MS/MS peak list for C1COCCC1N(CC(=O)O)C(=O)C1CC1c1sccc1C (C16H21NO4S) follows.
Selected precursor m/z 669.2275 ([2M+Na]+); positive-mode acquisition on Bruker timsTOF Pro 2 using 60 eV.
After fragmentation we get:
205.030 [49]
182.079 [100] "C7H13NNaO3+"
137.052 [4]
137.042 [3] "C8H9S+"
136.075 [43] "C8H10NO+"
89.059 [3]
CCS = 256.1
